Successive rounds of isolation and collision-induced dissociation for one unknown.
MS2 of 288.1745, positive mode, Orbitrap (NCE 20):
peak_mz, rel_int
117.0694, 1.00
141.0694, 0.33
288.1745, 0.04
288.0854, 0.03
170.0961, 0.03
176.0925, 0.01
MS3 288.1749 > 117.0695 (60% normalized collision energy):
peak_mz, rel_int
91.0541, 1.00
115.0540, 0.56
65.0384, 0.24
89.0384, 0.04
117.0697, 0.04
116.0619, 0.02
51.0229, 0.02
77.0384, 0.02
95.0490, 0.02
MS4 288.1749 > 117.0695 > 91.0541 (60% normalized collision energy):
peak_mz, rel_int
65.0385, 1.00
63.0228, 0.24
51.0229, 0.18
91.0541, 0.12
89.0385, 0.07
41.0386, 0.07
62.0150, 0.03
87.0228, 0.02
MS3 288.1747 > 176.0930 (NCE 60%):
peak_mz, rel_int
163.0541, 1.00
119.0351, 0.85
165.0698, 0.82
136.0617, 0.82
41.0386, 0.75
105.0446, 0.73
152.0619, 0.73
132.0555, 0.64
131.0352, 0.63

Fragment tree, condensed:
C21H22N+ -(C12H13N)-> C9H9+ -(C2H2)-> C7H7+
Anyone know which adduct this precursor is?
[M+H]+
Determine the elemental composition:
C21H21N
What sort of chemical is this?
Benzenoids > Naphthalenes
Structure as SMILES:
CN(CC=Cc1ccccc1)Cc1cccc2ccccc12
Putative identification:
Naftifine
